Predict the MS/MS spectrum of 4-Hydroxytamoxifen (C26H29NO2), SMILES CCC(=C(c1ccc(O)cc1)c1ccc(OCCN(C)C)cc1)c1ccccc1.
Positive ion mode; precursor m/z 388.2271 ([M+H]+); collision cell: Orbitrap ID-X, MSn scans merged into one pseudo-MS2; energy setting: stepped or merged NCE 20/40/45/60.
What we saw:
42.0338 3 C2H4N+
44.0494 11 C2H6N+
70.0649 7 C4H8N+
72.0805 100 C4H10N+
91.0541 4 C7H7+
107.0491 4 C7H7O+
115.0542 2 C9H7+
128.0620 6 C10H8+
129.0698 7 C10H9+
145.0647 6 C10H9O+
165.0699 4 C13H9+
388.2275 34 C26H30NO2+
